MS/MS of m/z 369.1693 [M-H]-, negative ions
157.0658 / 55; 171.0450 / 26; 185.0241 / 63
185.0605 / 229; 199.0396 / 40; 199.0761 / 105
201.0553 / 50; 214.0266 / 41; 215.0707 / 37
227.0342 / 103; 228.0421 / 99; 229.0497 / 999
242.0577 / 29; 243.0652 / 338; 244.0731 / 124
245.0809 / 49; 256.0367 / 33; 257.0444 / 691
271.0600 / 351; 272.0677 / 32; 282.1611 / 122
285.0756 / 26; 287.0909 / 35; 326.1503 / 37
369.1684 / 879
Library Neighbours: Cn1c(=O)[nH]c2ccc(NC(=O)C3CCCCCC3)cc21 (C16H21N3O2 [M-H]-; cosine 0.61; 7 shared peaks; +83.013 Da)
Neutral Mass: 370.1780
Formula: C22H26O5
Fragments: 271.0600 C15H11O5-, 257.0444 C14H9O5-, 229.0497 C13H9O4-
Class: Organoheterocyclic compounds / Naphthofurans
Groups: ketone; phenol; methoxy; benzene ring; prenyl
Name: Furaquinocin C
Smiles: COC1=C(C)C(=O)c2c(cc(O)c3c2OC(C)C3(C)CCC=C(C)C)C1=O
Instrument: Orbitrap ID-X, MSn scans merged into one pseudo-MS2
Collision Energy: stepped or merged NCE 20/40/45/60
